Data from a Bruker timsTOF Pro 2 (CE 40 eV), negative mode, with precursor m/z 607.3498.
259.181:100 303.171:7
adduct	[2M-H]-
neutral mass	304.1787
formula	C17H24N2O3
fragments	303.171 C17H23N2O3-; 259.181 C16H23N2O-
groups	carboxylic acid, amide, tertiary amine, benzene ring, piperidine
smiles	CNC(=O)CC1CCN(C(C(=O)O)c2ccccc2C)CC1
